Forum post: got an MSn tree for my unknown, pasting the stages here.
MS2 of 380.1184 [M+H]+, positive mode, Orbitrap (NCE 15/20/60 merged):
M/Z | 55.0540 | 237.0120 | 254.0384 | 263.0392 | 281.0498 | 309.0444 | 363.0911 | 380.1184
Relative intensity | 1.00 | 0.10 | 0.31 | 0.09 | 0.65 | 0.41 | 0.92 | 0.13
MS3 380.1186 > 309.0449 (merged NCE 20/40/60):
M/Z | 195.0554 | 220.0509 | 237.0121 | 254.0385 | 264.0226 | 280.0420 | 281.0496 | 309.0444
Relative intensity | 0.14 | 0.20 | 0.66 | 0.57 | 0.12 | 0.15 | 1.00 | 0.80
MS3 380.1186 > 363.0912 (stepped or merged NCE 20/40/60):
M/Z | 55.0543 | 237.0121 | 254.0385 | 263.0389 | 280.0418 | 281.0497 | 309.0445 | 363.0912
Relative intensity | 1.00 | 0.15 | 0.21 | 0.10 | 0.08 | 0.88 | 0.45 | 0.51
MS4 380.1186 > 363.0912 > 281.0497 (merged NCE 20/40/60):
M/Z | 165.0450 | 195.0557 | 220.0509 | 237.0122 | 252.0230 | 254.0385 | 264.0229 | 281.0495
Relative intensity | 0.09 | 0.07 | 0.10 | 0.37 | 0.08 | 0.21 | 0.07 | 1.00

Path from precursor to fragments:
C19H18N5O2S+ -(C4H9N)-> C15H9N4O2S+
C19H18N5O2S+ -(H3N)-> C19H15N4O2S+ -(C5H6O)-> C14H9N4OS+
Q: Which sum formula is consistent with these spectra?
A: C19H17N5O2S
Q: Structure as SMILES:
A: N#Cc1c(N)nc(SCC(N)=O)c(C#N)c1-c1ccc(OCC2CC2)cc1
Q: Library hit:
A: BAY 60-6583
